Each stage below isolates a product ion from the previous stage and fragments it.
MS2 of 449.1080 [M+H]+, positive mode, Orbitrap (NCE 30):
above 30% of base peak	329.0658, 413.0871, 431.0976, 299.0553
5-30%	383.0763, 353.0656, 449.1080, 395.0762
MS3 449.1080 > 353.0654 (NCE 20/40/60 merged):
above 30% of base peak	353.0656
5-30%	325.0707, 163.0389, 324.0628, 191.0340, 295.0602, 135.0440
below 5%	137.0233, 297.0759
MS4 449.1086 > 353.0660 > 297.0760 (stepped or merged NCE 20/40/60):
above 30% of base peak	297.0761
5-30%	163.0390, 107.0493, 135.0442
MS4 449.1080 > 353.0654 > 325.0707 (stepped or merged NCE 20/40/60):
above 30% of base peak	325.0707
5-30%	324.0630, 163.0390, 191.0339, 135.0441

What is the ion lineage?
C21H21O11+ -(C2H8O4)-> C19H13O7+ -(C2O2)-> C17H13O5+
C21H21O11+ -(C2H8O4)-> C19H13O7+ -(CO)-> C18H13O6+
Question: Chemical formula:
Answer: C21H20O11
Question: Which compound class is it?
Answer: Phenylpropanoids and polyketides > Flavonoids > Flavonoid glycosides
Question: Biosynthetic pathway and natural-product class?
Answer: Shikimates and Phenylpropanoids > Flavonoids > Flavones
Question: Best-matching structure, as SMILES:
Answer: O=c1cc(-c2ccc(O)c(O)c2)oc2c(C3OC(CO)C(O)C(O)C3O)c(O)cc(O)c12
Question: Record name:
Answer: Orientin
Question: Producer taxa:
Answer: Passiflora incarnata, Vitex polygama, Trollius chinensis, among others
